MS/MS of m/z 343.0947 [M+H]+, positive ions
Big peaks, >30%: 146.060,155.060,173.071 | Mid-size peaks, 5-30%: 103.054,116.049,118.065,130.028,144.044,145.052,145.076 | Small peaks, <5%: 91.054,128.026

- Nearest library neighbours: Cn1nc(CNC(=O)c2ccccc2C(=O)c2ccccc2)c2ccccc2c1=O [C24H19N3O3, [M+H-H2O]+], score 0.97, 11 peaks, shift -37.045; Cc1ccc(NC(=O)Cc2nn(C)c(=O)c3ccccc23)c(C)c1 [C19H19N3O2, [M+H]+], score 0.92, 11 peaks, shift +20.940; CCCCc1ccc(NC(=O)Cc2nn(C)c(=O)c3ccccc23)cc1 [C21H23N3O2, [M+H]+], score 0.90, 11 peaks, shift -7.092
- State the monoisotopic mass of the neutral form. 342.0884
- Formula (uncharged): C17H15ClN4O2
- Precursor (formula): C17H16ClN4O2+
- Assign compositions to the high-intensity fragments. 173.071 C10H9N2O+, 155.060 C10H7N2+, 145.076 C9H9N2+, 144.044 C9H6NO+, 130.028 C8H4NO+
- DBE: 12
- Proposed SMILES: Cn1nc(CNC(=O)Nc2ccccc2Cl)c2ccccc2c1=O
- Which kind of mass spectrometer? Orbitrap ID-X
- Which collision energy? NCE 60
